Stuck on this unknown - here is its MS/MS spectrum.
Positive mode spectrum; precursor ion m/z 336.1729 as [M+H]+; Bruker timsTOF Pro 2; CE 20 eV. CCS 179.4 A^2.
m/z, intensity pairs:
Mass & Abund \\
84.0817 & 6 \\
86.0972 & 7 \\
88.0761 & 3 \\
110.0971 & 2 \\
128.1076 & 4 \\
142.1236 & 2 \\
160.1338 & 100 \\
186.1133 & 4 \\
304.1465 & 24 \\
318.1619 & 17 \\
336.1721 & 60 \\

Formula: C17H22FN3O3
Smiles: COCC1CN(C(=O)NCc2ccc(C#N)c(F)c2)CC(C)(C)O1
